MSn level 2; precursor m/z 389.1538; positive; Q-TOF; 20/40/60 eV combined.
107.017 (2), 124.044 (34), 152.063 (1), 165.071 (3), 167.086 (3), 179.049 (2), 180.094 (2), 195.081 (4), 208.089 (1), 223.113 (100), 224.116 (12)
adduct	[M+H]+
formula	C20H24N2O4S
groups	sulfone; urea; benzene ring
smiles	CC1Cc2cc(-c3ccc(CNC(=O)NCCS(C)(=O)=O)cc3)ccc2O1
name	3-(2-methanesulfonylethyl)-1-{[4-(2-methyl-2,3-dihydro-1-benzofuran-5-yl)phenyl]methyl}urea
